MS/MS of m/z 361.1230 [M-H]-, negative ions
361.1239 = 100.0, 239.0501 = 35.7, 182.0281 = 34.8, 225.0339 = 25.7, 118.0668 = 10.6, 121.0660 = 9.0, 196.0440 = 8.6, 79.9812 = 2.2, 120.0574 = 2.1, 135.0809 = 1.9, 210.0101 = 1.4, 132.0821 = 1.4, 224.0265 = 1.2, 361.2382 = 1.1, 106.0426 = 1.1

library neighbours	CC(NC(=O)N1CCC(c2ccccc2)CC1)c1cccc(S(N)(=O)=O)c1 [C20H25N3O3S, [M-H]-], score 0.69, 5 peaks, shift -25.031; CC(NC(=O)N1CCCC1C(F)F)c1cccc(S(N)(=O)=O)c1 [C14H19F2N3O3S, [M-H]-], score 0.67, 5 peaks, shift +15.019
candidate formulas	C9H24FN6O4PS (+0.4 ppm), C18H22N2O4S (+0.7 ppm), C16H25ClFN2O2P (-6.5 ppm); 102 CHNOPSFCl formulas within 10 ppm
formula	C18H22N2O4S
smiles	COc1cc(CC(=O)NC(C)c2cccc(S(N)(=O)=O)c2)ccc1C
instrument	Bruker timsTOF Pro 2
collision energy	stepped 20/40/60 eV
ccs	185.1
